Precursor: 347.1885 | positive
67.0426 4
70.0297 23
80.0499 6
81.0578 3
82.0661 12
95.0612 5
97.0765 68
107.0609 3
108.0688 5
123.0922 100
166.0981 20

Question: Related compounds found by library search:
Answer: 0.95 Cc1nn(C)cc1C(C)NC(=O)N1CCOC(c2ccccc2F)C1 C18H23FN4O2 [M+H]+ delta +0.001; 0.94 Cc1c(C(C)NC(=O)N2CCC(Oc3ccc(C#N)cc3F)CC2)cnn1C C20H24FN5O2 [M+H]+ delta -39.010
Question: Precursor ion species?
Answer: [M+H]+
Question: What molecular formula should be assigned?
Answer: C18H23FN4O2
Question: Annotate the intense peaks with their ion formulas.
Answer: 123.0922 C7H11N2+, 108.0688 C6H8N2+, 97.0765 C5H9N2+, 80.0499 C5H6N+, 70.0297 C3H4NO+, 67.0426 C4H5N+
Question: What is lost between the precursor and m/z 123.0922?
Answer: C11H13FN2O2
Question: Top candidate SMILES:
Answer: Cc1nn(C)cc1C(C)NC(=O)N1CCOC(c2cccc(F)c2)C1
Question: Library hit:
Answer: N-[1-(1,3-dimethyl-1H-pyrazol-4-yl)ethyl]-2-(3-fluorophenyl)morpholine-4-carboxamide
Question: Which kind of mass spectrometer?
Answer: Bruker timsTOF Pro 2
Question: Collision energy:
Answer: 60 eV
Question: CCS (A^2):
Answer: 177.5
